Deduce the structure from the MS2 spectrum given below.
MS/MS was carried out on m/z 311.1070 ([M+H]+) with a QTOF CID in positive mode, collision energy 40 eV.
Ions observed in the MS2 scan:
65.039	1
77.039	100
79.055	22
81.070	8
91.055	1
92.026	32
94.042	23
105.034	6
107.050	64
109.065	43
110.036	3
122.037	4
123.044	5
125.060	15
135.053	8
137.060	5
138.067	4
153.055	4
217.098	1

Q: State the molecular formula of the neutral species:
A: C14H18N2O4S
Q: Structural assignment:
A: COc1ccc(OC)c(S(=O)(=O)n2ccnc2C(C)C)c1
